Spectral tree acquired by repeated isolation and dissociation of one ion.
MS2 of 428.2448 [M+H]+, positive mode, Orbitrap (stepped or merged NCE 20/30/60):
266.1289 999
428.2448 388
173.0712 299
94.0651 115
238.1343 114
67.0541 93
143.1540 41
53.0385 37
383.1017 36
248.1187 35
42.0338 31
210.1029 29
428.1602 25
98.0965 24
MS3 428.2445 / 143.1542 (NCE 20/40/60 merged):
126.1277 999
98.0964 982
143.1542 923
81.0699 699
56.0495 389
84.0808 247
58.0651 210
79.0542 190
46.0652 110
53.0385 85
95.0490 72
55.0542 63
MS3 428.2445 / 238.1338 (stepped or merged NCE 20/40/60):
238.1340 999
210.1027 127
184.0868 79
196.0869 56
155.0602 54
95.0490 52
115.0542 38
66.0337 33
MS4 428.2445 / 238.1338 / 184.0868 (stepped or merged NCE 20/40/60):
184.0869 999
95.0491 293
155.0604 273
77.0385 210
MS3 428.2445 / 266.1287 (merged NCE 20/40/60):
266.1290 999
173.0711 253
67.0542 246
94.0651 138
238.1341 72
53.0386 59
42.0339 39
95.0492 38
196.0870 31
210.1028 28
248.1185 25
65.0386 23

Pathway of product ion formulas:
C26H30N5O+, minus C11H14N2O gives C15H16N3+, minus C4H6 gives C11H10N3+
C26H30N5O+, minus C10H14N2 gives C16H16N3O+
{"formula": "C26H29N5O", "smiles": "C1CC(C(=O)N2CCN(c3ccccc3)CC2)CN(c2ccc(-c3ccccc3)nn2)C1"}
